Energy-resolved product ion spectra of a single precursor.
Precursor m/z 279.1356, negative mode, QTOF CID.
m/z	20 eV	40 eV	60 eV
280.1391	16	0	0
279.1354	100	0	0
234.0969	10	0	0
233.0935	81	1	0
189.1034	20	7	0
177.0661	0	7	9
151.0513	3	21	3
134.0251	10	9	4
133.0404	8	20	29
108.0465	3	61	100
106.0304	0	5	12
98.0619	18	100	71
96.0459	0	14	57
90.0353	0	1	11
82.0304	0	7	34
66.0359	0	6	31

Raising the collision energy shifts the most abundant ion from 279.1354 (C14H19N2O4-) to 108.0465 (C6H6NO-).
adduct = [M-H]-
fragments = 233.0935 C12H13N2O3-, 189.1034 C11H13N2O-, 151.0513 C7H7N2O2-, 133.0404 C7H5N2O-, 108.0465 C6H6NO-, 106.0304 C6H4NO-, 98.0619 C5H8NO-, 96.0459 C5H6NO-
formula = C14H20N2O4
smiles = CCOC(=O)CCC(C)NC(=O)c1ccc(C)[nH]c1=O
